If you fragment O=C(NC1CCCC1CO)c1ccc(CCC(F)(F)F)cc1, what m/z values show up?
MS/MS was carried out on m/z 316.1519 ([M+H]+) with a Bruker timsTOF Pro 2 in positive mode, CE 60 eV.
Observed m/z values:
**INTENSE [above 30% of base peak]** 109.0450
**MODERATE [5-30%]** 83.0291 / 201.0530
**FAINT [below 5%]** 81.0698 / 91.0544 / 133.0452 / 173.0579
Ion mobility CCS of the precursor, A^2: 175.1
